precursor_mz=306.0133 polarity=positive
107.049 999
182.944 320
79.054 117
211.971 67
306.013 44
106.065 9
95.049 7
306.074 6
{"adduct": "[M+H-H2O]+", "formula": "C14H14BrNO3", "smiles": "O=C(NCCC(O)c1ccoc1)c1cccc(Br)c1", "instrument": "Orbitrap ID-X", "collision_energy": "NCE 20%"}
